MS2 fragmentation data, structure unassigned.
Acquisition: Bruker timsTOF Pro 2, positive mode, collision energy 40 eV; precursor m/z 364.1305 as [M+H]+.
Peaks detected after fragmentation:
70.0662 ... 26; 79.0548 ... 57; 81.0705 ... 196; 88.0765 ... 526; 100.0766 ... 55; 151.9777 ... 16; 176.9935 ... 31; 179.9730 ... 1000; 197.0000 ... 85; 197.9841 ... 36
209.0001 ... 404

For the [M+H]+ case the neutral comes to 364.1305 - 1.0073 = 363.1232 Da.
Formula: C15H20F3N3O2S, +1.1 ppm, RDBE 6 (one of 95 candidates at 10 ppm).
Going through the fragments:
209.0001 C6H4F3N2OS+, loss of C9H17NO
197.0000 C5H4F3N2OS+, loss of C10H17NO
179.9730 C5HF3NOS+, loss of C10H20N2O
100.0766 C5H10NO+, loss of C10H11F3N2OS; methylene-morpholinium
88.0765 C4H10NO+, loss of C11H11F3N2OS
81.0705 C6H9+, loss of C9H12F3N3O2S
79.0548 C6H7+, loss of C9H14F3N3O2S
Candidate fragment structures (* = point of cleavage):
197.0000 *N(*)C(=O)c1ncsc1C(F)(F)F
179.9730 *C(=O)c1ncsc1C(F)(F)F
88.0765 *N1CCOCC1
Assigned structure C1COCCN1C1(C)CCN(C(=O)c2ncsc2C(F)(F)F)CC1; molecular formula C15H20F3N3O2S.
